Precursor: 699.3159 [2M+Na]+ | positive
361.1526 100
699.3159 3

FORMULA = C20H22N2O3
PRECURSOR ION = C40H44N4NaO6+
INSTRUMENT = Bruker timsTOF Pro 2
COLLISION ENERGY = stepped 20/40/60 eV
CCS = 249.8
